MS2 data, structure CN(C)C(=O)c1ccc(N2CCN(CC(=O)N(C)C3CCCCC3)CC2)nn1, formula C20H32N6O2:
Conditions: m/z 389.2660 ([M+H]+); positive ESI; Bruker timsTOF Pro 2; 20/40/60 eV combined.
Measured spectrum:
1) 72.044, 23
2) 80.050, 4
3) 82.065, 9
4) 97.076, 3
5) 122.071, 3
6) 147.093, 5
7) 148.053, 2
8) 148.088, 4
9) 167.093, 8
10) 175.087, 8
11) 191.089, 3
12) 193.109, 87
13) 203.092, 3
14) 205.108, 3
15) 219.124, 35
16) 248.151, 45
17) 344.209, 8
18) 389.267, 100
CCS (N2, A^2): 209.1
